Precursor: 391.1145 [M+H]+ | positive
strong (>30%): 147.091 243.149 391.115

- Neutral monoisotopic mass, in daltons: 390.1072
- Which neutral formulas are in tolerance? C19H22N2O3S2 (+0.1 ppm), C11H19Cl2F3N8 (+2.7 ppm), C14H22F4N2O2S2 (+3.4 ppm), C12H19N6O7P (+5.0 ppm); 86 CHNOPSFCl formulas within 5 ppm
- Which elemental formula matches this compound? C19H22N2O3S2
- Major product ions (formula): 243.149 C15H19N2O+, 147.091 C9H11N2+
- Compound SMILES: O=C(Nc1ccc2c(c1)CCCN2S(=O)(=O)c1cccs1)C1CCCC1
- Instrument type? Orbitrap ID-X
- Which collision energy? NCE 20
